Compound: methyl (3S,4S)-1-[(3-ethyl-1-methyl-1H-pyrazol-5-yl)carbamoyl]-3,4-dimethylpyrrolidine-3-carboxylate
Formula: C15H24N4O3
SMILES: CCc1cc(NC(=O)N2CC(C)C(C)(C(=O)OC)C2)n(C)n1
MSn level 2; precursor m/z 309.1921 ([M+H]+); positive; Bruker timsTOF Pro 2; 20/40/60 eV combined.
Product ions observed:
96.056:3 98.097:5 124.051:24 126.092:3 137.059:2 152.083:100 158.118:22 309.193:26
Ion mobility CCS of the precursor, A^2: 178.0
